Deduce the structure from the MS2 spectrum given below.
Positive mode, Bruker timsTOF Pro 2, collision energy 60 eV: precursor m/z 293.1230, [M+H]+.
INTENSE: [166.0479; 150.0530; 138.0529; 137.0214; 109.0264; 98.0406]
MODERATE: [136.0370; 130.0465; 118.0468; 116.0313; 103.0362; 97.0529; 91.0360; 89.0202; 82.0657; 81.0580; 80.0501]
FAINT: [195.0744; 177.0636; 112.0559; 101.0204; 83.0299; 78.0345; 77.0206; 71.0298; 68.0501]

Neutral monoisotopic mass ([M+H]+): 293.1230 - 1.0073 = 292.1157 Da
Formula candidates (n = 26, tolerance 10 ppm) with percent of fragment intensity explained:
C11H15F3N4O2 +3.5 ppm, 100%
C9H12N10O2 +4.3 ppm, 87%
C14H14F2N4O +7.4 ppm, 99%
On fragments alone C11H15F3N4O2 and C14H14F2N4O are a draw. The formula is C11H15F3N4O2 (+3.5 ppm, RDBE 5).
Fragment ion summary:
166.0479 C6H7F3NO+, loss of C5H9N3O
150.0530 C6H7F3N+, loss of C5H9N3O2
138.0529 C5H7F3N+, loss of C6H9N3O2
137.0214 C5H4F3O+, loss of C6H12N4O
130.0465 C6H6F2N+, loss of C5H10FN3O2
109.0264 C4H4F3+, loss of C7H12N4O2
91.0360 C4H5F2+, loss of C7H11FN4O2
89.0202 C4H3F2+, loss of C7H13FN4O2
82.0657 C5H8N+, loss of C6H8F3N3O2
Pieces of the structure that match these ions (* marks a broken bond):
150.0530 *CN1CC(*)C(C(F)(F)F)C1
138.0529 *C1CN(*)CC1C(F)(F)F
Verdict: CCc1nc(CN2CC(C(N)=O)C(C(F)(F)F)C2)no1 (formula C11H15F3N4O2).
